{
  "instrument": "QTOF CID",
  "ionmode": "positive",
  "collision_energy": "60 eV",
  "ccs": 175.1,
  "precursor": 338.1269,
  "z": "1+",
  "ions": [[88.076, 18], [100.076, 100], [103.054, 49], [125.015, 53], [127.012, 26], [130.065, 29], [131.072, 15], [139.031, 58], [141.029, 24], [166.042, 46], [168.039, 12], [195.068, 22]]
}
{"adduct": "[M+H]+", "formula": "C16H20ClN3O3", "smiles": "C(C(=O)N1CCOCC1)N1CCNC(=O)C1c1ccccc1Cl"}
